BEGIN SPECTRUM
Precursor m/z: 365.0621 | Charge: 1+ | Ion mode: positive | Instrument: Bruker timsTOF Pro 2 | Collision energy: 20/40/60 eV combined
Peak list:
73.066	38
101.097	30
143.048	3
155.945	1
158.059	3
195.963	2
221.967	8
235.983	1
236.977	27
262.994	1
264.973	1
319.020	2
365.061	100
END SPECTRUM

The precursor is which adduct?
[M+H]+
Determine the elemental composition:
C15H17BrN4O2
2D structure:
CCOC(c1nc(-c2cn3ccc(Br)cc3n2)no1)C(C)C
